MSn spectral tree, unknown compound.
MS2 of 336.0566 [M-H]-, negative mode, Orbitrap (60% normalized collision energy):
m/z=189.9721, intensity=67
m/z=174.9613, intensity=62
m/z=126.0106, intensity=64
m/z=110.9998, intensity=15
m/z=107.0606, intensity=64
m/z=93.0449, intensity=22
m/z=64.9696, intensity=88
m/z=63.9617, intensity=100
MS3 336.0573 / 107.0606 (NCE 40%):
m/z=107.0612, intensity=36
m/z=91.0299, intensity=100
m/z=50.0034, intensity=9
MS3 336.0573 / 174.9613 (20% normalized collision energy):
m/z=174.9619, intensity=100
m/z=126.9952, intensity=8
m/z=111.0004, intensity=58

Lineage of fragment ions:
C15H15ClN3O2S-, minus C9H8ClNO2S gives C6H7N2-
Q: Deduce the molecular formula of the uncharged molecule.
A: C15H16ClN3O2S
Q: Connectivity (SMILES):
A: O=S(=O)(NC1CCN(c2ccccn2)C1)c1cccc(Cl)c1
